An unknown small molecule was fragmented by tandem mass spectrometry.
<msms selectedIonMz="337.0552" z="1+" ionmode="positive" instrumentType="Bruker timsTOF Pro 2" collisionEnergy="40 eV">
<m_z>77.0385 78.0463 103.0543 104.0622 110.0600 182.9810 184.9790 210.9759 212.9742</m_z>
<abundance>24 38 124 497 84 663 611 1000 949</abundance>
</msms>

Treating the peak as [M+H]+ leaves a neutral of 337.0552 - 1.0073 = 336.0479 Da.
The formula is C15H17BrN2O2 (+1.7 ppm, RDBE 8).
Taking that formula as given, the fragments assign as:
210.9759 C9H8BrO+, loss of C6H10N2O
182.9810 C8H8Br+, loss of C7H10N2O2
110.0600 C6H8NO+, loss of C9H10BrNO
104.0622 C8H8+, loss of C7H10BrN2O2
103.0543 C8H7+, loss of C7H11BrN2O2
Which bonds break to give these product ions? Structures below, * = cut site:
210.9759 *C(=O)c1cc(C)c(Br)cc1C
182.9810 *c1cc(C)c(Br)cc1C
110.0600 *Cc1nc(C)c(C)o1
104.0622 *c1cc(C)c(*)cc1C
Identification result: 4-bromo-N-[(4,5-dimethyl-1,3-oxazol-2-yl)methyl]-2,5-dimethylbenzamide (C15H17BrN2O2) with SMILES C(=O)(NCc1nc(C)c(C)o1)c1cc(C)c(Br)cc1C.
